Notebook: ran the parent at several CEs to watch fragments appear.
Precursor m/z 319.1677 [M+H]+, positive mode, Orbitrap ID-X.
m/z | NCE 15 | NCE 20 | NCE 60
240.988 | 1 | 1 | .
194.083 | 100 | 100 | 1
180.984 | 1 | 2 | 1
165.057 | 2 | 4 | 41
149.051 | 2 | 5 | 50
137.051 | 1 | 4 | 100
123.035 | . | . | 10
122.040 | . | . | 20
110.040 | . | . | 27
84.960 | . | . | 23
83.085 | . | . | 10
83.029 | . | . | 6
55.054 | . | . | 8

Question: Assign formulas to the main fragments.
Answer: 194.083 C8H9FN5+; 165.057 C7H6FN4+; 83.085 C6H11+
Question: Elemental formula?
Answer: C15H19FN6O
Question: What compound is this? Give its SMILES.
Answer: O=C(NCc1nnnn1-c1ccc(F)cc1)NC1CCCCC1
